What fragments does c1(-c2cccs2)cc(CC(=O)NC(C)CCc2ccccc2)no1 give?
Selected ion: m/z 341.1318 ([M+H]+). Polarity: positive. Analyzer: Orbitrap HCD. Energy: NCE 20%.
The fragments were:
341.131 60
209.038 100
192.011 36
191.027 7
182.027 2
150.127 5
133.101 11
91.054 38
